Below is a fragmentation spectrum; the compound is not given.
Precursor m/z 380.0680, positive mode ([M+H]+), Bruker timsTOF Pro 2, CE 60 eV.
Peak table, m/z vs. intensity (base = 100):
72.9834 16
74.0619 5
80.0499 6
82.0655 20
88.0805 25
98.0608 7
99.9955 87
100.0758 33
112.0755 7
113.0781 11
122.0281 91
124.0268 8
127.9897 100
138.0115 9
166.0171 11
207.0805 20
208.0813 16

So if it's [M+H]+, the molecule itself is 380.0680 - 1.0073 = 379.0607 Da.
Of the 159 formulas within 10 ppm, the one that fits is C13H18ClN3O6S (+0.6 ppm, RDBE 6).
Identify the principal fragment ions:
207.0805 C7H15N2O3S+, loss of C6H4ClNO3
127.9897 C5H3ClNO+, loss of C8H16N2O5S
122.0281 C3H8NO2S+, loss of C10H11ClN2O4
100.0758 C5H10NO+, loss of C8H9ClN2O5S; methylene-morpholinium
99.9955 C4H3ClN+, loss of C9H16N2O6S
Structure: CS(=O)(=O)N(CC(=O)O)CC1CN(C(=O)c2cc(Cl)c[nH]2)CCO1 (C13H18ClN3O6S).
